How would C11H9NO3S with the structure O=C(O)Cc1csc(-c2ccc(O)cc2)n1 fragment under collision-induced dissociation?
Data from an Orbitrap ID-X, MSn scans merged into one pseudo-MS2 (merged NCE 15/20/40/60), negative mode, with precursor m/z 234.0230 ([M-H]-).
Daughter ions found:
Abundant	118.030 190.033
Less abundant	90.035
Low abundance	50.003
